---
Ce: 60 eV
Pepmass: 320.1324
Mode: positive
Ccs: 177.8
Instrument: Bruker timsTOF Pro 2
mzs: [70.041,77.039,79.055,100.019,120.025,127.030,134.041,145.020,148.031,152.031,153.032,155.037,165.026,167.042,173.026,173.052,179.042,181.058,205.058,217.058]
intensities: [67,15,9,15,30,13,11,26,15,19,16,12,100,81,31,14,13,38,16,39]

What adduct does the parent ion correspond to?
[M+H]+
Anyone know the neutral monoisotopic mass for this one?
319.1245
Which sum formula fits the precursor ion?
C15H16F2N5O+
Which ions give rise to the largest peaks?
217.058 C12H7F2N2+, 181.058 C9H7F2N2+, 167.042 C8H5F2N2+, 165.026 C8H3F2N2+, 70.041 C2H4N3+
Can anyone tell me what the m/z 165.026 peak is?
C8H3F2N2+
Elemental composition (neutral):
C15H15F2N5O
Rings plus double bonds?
10
Enter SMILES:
N#Cc1cc(F)c(N2CCCC(O)(Cn3ccnn3)C2)c(F)c1
